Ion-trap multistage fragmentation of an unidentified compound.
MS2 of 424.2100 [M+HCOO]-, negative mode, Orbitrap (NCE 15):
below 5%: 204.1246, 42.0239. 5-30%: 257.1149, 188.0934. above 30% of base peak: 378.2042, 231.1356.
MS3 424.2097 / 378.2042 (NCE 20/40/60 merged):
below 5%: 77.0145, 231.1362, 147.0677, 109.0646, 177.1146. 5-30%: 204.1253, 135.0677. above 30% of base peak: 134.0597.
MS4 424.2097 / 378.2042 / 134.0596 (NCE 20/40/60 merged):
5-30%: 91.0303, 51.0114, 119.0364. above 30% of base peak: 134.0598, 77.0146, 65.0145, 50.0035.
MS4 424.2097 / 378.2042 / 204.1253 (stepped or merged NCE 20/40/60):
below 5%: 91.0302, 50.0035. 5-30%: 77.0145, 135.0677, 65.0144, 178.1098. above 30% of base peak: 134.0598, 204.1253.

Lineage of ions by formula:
C21H26N7O3-, minus CH2O2 gives C20H24N7O-, minus C14H18N3O gives C6H6N4-
C21H26N7O3-, minus CH2O2 gives C20H24N7O-, minus C10H10N2O gives C10H14N5-
Elemental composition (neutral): C20H25N7O. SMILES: CCc1ccc(NC(=O)N2CCN(c3cnn4c(CC)nnc4c3)CC2)cc1. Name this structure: 4-{3-ETHYL-[1,2,4]TRIAZOLO[4,3-B]PYRIDAZIN-7-YL}-N-(4-ETHYLPHENYL)PIPERAZINE-1-CARBOXAMIDE.
